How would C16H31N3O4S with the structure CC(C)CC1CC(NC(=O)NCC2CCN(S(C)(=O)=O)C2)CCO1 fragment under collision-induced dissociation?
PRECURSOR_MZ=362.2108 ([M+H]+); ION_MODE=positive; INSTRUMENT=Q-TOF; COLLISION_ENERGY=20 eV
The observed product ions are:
- >30%: 179.0854 / 362.2112
- 5-30%: 158.1546 / 162.0590 / 205.0646 / 222.0913
- <5%: 141.1281
Collision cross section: 183.5
